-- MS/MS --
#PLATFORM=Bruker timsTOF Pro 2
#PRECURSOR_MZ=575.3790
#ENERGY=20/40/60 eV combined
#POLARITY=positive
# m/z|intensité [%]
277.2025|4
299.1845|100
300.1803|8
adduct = [2M+Na]+
neutral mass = 276.1950
formula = C15H24N4O
